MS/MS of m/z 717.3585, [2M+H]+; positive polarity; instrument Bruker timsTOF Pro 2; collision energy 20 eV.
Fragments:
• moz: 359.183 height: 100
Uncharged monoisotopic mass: 358.1753
Provide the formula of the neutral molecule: C17H22N6O3
Main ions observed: 359.183 C17H23N6O3+
